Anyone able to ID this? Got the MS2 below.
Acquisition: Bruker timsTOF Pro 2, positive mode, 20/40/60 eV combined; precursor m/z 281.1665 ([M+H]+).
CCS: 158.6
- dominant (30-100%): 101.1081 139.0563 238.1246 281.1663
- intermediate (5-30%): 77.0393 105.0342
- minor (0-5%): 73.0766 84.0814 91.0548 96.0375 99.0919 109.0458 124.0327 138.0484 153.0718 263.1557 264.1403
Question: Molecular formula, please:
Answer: C15H21FN2O2
Question: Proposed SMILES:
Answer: COc1ccc(CCC(=O)N2CCCNCC2)cc1F
